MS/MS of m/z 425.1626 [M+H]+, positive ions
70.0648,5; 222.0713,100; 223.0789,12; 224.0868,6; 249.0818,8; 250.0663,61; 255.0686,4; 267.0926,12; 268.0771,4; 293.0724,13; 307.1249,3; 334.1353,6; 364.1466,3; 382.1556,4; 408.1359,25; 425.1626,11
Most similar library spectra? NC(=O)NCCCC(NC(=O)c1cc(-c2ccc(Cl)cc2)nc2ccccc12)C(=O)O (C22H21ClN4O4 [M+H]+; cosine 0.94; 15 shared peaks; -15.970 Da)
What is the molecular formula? C22H21FN4O4
Formula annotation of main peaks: 408.1359 C22H19FN3O4+; 293.0724 C17H10FN2O2+; 250.0663 C16H9FNO+; 223.0789 C15H10FN+; 222.0713 C15H9FN+
From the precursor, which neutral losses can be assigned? H3N (ammonia) to 408.1359
Structure, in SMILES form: NC(=O)NCCCC(NC(=O)c1cc(-c2ccc(F)cc2)nc2ccccc12)C(=O)O
Best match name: EiM08-22274
Instrument: Orbitrap ID-X
Collision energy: NCE 20/30/60 merged
